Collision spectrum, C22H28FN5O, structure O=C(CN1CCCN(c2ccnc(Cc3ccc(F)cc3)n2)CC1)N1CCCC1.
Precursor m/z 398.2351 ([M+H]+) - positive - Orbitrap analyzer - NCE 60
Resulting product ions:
strong (>30%): 84.080 216.093 230.109 244.124 256.124
medium (5-30%): 70.065 72.080 96.080 109.045 189.082 203.098
weak (<5%): 242.108
